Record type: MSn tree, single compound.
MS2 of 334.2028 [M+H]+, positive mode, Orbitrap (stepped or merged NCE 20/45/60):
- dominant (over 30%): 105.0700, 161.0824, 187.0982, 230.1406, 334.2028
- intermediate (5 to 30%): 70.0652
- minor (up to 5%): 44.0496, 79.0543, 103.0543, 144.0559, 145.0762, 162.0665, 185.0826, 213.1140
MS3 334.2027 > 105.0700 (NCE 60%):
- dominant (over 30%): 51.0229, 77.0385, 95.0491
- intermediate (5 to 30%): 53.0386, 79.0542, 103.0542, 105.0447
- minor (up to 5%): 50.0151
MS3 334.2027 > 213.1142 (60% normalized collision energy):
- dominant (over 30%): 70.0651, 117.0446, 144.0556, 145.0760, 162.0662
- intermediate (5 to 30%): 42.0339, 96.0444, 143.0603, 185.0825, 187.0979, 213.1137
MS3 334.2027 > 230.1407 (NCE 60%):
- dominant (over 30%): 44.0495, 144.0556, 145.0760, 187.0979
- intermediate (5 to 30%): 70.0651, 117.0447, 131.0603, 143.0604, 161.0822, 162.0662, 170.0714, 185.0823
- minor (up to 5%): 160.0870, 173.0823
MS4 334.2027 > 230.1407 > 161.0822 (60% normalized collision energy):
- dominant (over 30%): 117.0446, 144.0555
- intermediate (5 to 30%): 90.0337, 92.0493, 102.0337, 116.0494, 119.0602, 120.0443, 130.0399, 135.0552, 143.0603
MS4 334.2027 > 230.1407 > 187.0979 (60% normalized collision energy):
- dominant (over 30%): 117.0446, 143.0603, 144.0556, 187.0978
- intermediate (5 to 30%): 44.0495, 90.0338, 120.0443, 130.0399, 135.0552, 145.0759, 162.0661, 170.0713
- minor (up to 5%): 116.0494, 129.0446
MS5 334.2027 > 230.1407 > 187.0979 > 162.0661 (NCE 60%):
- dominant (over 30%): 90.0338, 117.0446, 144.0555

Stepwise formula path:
C20H24N5+ -(C12H15N5)-> C8H9+
C20H24N5+ -(C8H11N)-> C12H13N4+
C20H24N5+ -(C8H8)-> C12H16N5+ -(C2H5N)-> C10H11N4+
1. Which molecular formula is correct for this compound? C20H23N5
2. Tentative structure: N1CCN(c2nc(NC(C)c3ccccc3)c3ccccc3n2)CC1
